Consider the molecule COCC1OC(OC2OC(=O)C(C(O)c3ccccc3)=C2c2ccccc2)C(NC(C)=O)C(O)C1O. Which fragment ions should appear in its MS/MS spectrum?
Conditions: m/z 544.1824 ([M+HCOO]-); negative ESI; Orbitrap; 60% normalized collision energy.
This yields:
100.0404 [100]  179.0865 [68]  191.0864 [62]  207.0811 [53]  101.0397 [35]  235.0758 [19]  206.0732 [14]  263.0703 [13]  59.0137 [13]  158.0374 [5]
82.0298 [5]  261.0546 [5]  174.0322 [4]  185.0244 [4]  58.0297 [4]  147.0452 [3]  223.0759 [3]  219.0807 [3]  225.0919 [2]
